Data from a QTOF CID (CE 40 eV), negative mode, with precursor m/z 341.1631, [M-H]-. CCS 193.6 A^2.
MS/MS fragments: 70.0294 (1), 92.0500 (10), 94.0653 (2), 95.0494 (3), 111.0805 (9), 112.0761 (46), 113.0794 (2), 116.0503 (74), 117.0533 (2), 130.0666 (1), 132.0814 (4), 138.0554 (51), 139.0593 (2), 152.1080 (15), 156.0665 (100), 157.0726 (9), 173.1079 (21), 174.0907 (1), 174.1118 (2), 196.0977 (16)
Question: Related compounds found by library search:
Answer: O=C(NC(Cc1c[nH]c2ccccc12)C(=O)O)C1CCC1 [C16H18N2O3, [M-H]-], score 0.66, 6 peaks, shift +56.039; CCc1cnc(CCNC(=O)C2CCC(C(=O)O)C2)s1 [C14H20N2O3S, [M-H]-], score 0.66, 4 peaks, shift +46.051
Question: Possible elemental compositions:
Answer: C18H22N4O3 (+3.5 ppm), C16H19FN8 (-3.8 ppm), C13H20F2N8O (-7.1 ppm), C12H27FN4O4S (-9.7 ppm); 47 CHNOPSFCl formulas within 10 ppm
Question: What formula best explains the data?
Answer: C18H22N4O3
Question: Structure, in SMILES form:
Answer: CC(C)(NC(=O)C1CCC(C(=O)O)C1)c1cn(-c2ccccc2)nn1
